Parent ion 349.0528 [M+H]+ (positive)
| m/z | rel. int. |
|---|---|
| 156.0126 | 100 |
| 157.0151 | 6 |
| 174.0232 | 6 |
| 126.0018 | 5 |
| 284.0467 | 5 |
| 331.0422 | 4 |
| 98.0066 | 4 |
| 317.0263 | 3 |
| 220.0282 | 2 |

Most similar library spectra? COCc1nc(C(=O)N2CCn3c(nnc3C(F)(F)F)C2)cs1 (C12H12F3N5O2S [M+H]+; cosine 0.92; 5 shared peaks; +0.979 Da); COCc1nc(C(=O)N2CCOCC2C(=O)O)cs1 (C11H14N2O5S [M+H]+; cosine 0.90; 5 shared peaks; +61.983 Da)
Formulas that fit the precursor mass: C8H12F4N6OS2 (+1.5 ppm), C15H13ClN4O2S (+2.2 ppm), C18H15ClFO2P (-7.8 ppm), C12H9ClN8O3 (-8.9 ppm), C17H16O4S2 (-10.0 ppm); 133 CHNOPSFCl formulas within 10 ppm
Composition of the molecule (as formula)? C15H13ClN4O2S
Canonical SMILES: COCc1nc(C(=O)Nc2cnn(-c3ccccc3Cl)c2)cs1
Which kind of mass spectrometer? Bruker timsTOF Pro 2
CE: 40 eV
Collision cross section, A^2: 185.1
